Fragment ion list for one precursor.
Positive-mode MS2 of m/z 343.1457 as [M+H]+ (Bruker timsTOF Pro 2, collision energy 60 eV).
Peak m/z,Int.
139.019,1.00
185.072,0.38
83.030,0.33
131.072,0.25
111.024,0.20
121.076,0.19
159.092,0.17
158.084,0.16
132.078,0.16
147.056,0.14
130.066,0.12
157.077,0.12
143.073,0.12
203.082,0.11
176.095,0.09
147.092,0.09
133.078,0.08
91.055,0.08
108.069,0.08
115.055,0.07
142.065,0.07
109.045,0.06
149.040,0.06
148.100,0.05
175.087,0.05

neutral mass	342.1380
precursor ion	C19H20FN2O3+
formula	C19H19FN2O3
groups	amide; lactam; benzene ring; aryl fluoride
smiles	CCOc1c(F)cccc1C(=O)Nc1ccc2c(c1)CCCC(=O)N2
name	2-ethoxy-3-fluoro-N-(2-oxo-2,3,4,5-tetrahydro-1H-1-benzazepin-7-yl)benzamide
